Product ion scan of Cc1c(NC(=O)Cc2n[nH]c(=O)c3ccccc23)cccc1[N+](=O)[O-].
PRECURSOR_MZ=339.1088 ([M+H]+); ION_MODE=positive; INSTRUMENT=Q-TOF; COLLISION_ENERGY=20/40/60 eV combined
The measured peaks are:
- abundant: 103.055,159.056,187.051,339.109
- less abundant: 77.039,102.047,131.050,131.062
- low abundance: 130.041,321.096
CCS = 184.6
